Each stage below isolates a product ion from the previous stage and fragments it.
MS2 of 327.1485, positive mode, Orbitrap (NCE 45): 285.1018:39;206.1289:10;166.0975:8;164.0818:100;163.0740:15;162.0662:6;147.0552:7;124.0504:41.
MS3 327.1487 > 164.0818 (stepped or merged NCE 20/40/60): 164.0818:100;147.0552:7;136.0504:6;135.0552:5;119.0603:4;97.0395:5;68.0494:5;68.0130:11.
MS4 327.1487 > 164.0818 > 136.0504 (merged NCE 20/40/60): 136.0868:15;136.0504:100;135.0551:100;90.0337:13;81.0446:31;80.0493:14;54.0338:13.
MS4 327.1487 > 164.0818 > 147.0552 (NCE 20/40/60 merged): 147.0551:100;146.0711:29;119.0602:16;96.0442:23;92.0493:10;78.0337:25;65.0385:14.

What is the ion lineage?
C14H23N4O3S+ -(C6H13NO2S)-> C8H10N3O+ -(C2H4)-> C6H6N3O+
C14H23N4O3S+ -(C6H13NO2S)-> C8H10N3O+ -(H3N)-> C8H7N2O+
ADDUCT: [M+H]+
FORMULA: C14H22N4O3S
NAME: N-[1-(3-PROPOXYPYRAZIN-2-YL)PYRROLIDIN-3-YL]CYCLOPROPANESULFONAMIDE
SMILES: CCCOc1nccnc1N1CCC(NS(=O)(=O)C2CC2)C1
